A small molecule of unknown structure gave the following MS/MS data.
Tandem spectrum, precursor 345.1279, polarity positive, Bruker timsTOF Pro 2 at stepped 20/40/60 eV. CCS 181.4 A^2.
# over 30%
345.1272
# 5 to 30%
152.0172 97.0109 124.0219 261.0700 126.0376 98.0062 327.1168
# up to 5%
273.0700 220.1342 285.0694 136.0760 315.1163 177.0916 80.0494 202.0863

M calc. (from [M+H]+): 345.1279 - 1.0073 = 344.1206 Da
formula_candidates=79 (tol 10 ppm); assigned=C18H20N2O3S; error=+3.4 ppm; rdbe=10
Top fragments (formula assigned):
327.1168 C18H19N2O2S+, loss of water (H2O)
273.0700 C14H13N2O2S+, loss of C4H8O
261.0700 C13H13N2O2S+, loss of C5H8O
152.0172 C7H6NOS+, loss of C11H15NO2
126.0376 C6H8NS+, loss of C12H13NO3
124.0219 C6H6NS+, loss of C12H15NO3
98.0062 C4H4NS+, loss of C14H17NO3
These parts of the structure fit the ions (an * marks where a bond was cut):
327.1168 *CCC(C*)COc1ccc(NC(=O)c2scnc2C2CC2)cc1
273.0700 *COc1ccc(NC(=O)c2scnc2C2CC2)cc1
261.0700 *Oc1ccc(NC(=O)c2scnc2C2CC2)cc1
152.0172 *C(=O)c1scnc1C1CC1
Final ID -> O=C(Nc1ccc(OCC2CCOC2)cc1)c1scnc1C1CC1 | C18H20N2O3S
